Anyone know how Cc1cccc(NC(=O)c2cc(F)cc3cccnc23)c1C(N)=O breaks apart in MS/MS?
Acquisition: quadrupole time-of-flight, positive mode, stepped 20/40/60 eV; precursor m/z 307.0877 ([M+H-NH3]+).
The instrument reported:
Dominant, above 30% of base peak:
146.0408, 174.0356, 307.0886
Intermediate, 5-30%:
126.0343
Minor, below 5%:
154.0406
Collision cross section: 164.4
